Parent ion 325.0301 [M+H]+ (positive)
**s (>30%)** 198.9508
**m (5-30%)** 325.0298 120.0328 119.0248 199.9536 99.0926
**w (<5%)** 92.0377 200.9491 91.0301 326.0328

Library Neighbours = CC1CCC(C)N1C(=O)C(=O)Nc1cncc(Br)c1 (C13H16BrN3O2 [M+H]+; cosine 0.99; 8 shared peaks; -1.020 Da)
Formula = C12H13BrN4O2
Fragments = 198.9508 C6H4BrN2O+, 120.0328 C6H4N2O+, 119.0248 C6H3N2O+
Smiles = CC(CC#N)N(C)C(=O)C(=O)Nc1cncc(Br)c1
Name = N'-(5-bromopyridin-3-yl)-N-(1-cyanopropan-2-yl)-N-methylethanediamide
Instrument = Bruker timsTOF Pro 2
Collision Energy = 20/40/60 eV combined
Ccs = 168.2
